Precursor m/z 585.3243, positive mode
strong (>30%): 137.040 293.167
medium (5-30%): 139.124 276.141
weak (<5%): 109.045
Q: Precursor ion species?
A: [2M+H]+
Q: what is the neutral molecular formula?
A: C16H21FN2O2
Q: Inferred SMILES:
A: Cc1ccc(C(=O)N2CCCC(CC(N)=O)CC2)cc1F
Q: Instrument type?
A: Bruker timsTOF Pro 2
Q: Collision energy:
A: stepped 20/40/60 eV
Q: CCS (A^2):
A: 232.1
